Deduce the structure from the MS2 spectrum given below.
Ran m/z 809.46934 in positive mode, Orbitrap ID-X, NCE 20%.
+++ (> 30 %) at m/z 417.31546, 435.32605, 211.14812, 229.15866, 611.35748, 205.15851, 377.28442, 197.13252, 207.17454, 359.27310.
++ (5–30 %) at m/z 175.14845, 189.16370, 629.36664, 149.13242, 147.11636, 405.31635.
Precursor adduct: [M+H]+. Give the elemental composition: C43H68O14. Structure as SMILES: CCC(C)C(=O)OC1C(O)C2(COC(C)=O)C(O)CC3(C)C(=CCC4C5(C)CCC(OC6OC(C(=O)O)C(O)C(O)C6O)C(C)(CO)C5CCC43C)C2CC1(C)C. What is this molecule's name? Gymnemic acid II. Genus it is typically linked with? Gymnema.
